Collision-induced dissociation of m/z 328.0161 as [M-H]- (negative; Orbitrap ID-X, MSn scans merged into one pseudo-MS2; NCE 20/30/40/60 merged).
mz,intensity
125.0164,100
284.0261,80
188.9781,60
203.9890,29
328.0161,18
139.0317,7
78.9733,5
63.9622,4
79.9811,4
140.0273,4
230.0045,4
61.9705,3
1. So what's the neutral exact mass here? 329.0237
2. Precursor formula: C12H11ClN3O4S-
3. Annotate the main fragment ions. 284.0261 C11H11ClN3O2S-, 203.9890 C7H7ClNO2S-, 188.9781 C7H6ClO2S-, 125.0164 C7H6Cl-, 79.9811 H2NO2S-, 78.9733 HNO2S-, 63.9622 O2S-, 61.9705 NOS-
4. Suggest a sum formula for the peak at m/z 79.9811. H2NO2S-
5. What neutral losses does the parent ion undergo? CO2 (carbon dioxide) to 284.0261
6. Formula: C12H12ClN3O4S
7. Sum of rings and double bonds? 8
8. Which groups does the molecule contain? carboxylic acid, sulfonamide, benzene ring, pyrazole, aryl chloride
9. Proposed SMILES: Cc1cc(Cl)ccc1S(=O)(=O)Nc1cnn(CC(=O)O)c1
